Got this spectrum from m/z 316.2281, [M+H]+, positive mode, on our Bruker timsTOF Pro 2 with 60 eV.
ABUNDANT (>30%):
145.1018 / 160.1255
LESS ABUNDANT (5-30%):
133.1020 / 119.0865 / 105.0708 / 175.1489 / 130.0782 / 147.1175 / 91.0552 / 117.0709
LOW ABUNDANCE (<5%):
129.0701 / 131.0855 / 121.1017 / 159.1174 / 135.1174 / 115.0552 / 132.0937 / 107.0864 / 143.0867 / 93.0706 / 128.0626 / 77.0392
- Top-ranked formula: C20H29NO2
- Can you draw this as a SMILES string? Cc1cc(C(C)(C)C)cc(C)c1CN1C2CCC1C(C(=O)O)C2
